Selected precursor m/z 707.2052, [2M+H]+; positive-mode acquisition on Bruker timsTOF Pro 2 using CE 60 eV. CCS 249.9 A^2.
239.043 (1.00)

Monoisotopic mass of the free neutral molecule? 353.0987
Predicted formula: C16H14F3N3O3
State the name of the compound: 1-{4-[3-(trifluoromethyl)-1H-pyrazol-1-yl]benzoyl}pyrrolidine-2-carboxylic acid
Suggested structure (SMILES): O=C(O)C1CCCN1C(=O)c1ccc(-n2ccc(C(F)(F)F)n2)cc1
